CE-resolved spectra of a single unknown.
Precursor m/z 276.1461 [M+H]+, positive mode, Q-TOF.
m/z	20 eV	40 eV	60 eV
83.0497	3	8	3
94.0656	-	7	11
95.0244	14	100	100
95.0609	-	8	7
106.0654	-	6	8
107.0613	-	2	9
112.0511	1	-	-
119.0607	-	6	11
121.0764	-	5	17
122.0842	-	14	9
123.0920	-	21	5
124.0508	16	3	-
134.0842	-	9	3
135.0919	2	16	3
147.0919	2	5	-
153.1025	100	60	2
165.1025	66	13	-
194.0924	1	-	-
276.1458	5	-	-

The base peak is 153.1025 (C8H13N2O+) when the collision energy is low and 95.0244 (C4H3N2O+) when it is high.
Question: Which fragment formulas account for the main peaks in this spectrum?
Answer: 165.1025 C9H13N2O+; 153.1025 C8H13N2O+; 135.0919 C8H11N2+; 124.0508 C5H6N3O+; 123.0920 C7H11N2+; 122.0842 C7H10N2+; 121.0764 C7H9N2+; 119.0607 C7H7N2+
Question: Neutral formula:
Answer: C13H17N5O2
Question: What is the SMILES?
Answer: Cn1nccc1C1OCCC1CNC(=O)c1cc[nH]n1
Question: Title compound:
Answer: N-{[(2R,3S)-2-(1-methyl-1H-pyrazol-5-yl)oxolan-3-yl]methyl}-1H-pyrazole-3-carboxamide
